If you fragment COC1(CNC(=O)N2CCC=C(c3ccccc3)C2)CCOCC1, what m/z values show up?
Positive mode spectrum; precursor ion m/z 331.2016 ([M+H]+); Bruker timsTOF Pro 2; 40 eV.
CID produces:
186.092 100 C12H12NO+, 168.081 8 C12H10N+, 160.113 31 C11H14N+, 158.061 9 C10H8NO+, 143.086 29 C11H11+, 131.086 10 C10H11+, 128.063 29 C10H8+, 97.065 9 C6H9O+
